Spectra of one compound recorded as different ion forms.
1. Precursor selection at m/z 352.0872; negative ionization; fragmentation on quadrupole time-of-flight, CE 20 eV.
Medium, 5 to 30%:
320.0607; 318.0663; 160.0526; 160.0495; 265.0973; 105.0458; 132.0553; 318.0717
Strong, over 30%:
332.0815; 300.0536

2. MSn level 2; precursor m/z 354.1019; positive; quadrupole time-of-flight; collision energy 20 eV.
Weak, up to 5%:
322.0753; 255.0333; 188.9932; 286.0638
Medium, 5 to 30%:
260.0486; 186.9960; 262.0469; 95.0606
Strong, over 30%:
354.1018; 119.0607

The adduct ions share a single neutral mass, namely 353.0945 from 352.0872 as [M-H]-; 353.0946 from 354.1019 as [M+H]+.
{"formula": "C16H17ClFN3O3", "fragments": "from the [M+H]+ precursor, 322.0753 C15H14ClFN3O2+, 260.0486 C11H12ClFNO3+, 186.9960 C8H5ClFO2+, 119.0607 C7H7N2+, 95.0606 C5H7N2+", "smiles": "COc1cc(Cl)c(F)c(C(=O)N2CC(OC)CC2c2ncc[nH]2)c1"}
